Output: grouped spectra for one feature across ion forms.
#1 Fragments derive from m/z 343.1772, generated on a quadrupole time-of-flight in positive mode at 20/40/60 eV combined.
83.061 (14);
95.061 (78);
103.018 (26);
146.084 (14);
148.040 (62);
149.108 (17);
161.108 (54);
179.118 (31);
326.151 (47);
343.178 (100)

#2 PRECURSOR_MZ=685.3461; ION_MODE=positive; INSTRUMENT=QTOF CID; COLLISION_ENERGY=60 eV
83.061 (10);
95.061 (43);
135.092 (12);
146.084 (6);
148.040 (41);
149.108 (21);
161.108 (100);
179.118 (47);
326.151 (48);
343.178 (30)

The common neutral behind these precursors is 342.1699 from 343.1772 as [M+H]+, 342.1694 from 685.3461 as [2M+H]+.
Molecular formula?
C18H22N4O3
Fragment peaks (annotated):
from the [M+H]+ precursor, 326.151 C18H20N3O3+; 179.118 C10H15N2O+; 161.108 C10H13N2+; 148.040 C8H6NO2+; 95.061 C5H7N2+
Substance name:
N1-{[1-(hydroxymethyl)cyclobutyl](1-methyl-1H-pyrazol-4-yl)methyl}benzene-1,4-dicarboxamide
Annotation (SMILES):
Cn1cc(C(NC(=O)c2ccc(C(N)=O)cc2)C2(CO)CCC2)cn1
